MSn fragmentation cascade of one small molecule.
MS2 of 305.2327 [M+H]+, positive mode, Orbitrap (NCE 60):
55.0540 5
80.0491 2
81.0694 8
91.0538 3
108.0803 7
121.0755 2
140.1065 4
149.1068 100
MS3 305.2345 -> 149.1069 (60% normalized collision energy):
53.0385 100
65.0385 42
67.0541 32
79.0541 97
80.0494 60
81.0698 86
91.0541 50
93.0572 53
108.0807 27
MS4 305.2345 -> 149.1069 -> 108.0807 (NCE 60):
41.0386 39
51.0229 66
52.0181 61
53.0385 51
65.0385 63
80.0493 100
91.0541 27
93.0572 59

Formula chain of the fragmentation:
C17H29N4O+ -(C8H16N2O)-> C9H13N2+ -(C2H3N)-> C7H10N+
Formula: C17H28N4O
Smiles: Cc1nc(CNC(=O)C2CCN(C)C(C)C2)c2n1CCCC2
